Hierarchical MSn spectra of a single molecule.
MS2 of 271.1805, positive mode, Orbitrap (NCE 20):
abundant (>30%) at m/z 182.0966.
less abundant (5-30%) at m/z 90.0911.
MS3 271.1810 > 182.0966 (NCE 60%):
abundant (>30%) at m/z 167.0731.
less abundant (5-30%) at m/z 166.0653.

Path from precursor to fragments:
C17H23N2O+ -(C4H11NO)-> C13H12N+
Precursor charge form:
[M+H]+
Formula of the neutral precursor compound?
C17H22N2O
Molecular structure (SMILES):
CN(C)CCOC(C)(c1ccccc1)c1ccccn1
Exam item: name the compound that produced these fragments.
UNII-WC177DTO9Q
